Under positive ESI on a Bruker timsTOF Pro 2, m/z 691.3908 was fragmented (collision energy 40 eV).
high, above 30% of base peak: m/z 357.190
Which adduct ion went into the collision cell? [2M+Na]+. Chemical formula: C17H26N4O3. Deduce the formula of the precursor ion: C34H52N8NaO6+.
